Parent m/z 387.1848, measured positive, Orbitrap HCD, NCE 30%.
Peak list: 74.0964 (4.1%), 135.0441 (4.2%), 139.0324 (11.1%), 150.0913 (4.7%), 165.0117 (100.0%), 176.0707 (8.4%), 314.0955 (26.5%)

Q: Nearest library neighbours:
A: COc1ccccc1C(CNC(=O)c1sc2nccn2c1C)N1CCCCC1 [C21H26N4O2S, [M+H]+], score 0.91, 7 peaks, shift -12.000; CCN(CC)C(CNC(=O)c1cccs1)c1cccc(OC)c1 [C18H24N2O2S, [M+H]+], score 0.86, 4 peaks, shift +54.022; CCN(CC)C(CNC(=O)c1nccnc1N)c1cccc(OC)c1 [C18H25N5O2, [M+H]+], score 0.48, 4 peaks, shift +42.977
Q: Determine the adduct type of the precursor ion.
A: [M+H]+
Q: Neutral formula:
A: C20H26N4O2S
Q: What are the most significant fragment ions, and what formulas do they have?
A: 314.0955 C16H16N3O2S+; 165.0117 C7H5N2OS+; 139.0324 C6H7N2S+
Q: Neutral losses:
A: C4H11N (diethylamine) to 314.0955
Q: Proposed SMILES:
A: CCN(CC)C(CNC(=O)c1sc2nccn2c1C)c1cccc(OC)c1
